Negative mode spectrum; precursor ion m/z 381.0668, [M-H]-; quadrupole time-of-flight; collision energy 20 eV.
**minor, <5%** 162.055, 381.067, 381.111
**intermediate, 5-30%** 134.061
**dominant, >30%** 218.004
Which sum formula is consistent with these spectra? C17H19ClN2O4S
What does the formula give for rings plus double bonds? 9
Which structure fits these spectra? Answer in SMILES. COc1cccc(CNC(=O)c2cc(S(=O)(=O)N(C)C)ccc2Cl)c1
Annotated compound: 2-chloro-5-(dimethylsulfamoyl)-N-[(3-methoxyphenyl)methyl]benzamide
